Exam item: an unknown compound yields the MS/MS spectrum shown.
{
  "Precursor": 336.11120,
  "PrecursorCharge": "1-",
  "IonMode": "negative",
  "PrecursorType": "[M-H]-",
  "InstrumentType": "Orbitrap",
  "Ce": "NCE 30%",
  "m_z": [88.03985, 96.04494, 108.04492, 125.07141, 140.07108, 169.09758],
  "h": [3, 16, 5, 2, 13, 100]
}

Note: [M-H]- assumed; M = 336.11120 + 1.0073 = 337.1185 Da.
Formula: C16H20ClN3O3, -2.5 ppm, RDBE 8 (one of 29 candidates at 5 ppm).
Annotated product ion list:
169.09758 C8H13N2O2-, loss of C8H6ClNO
140.07108 C7H10NO2-, loss of C9H9ClN2O
108.04492 C6H6NO-, loss of C10H13ClN2O2
96.04494 C5H6NO-, loss of C11H13ClN2O2
These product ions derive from CC1OC2(CCN(C(=O)NCc3ccccc3Cl)CC2)NC1=O, molecular formula C16H20ClN3O3.
